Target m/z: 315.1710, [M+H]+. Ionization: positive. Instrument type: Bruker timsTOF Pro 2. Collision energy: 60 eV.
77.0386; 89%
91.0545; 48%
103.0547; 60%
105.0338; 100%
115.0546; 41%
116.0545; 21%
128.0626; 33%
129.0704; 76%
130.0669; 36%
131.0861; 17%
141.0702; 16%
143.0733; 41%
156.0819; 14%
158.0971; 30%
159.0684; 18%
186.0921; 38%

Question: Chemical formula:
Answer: C18H22N2O3
Question: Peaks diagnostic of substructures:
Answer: 77.0386 = phenyl
Question: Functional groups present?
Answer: amide; methoxy; benzene ring
Question: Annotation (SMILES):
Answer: COC1(C)CN(C(=O)CCCc2ncc(-c3ccccc3)o2)C1
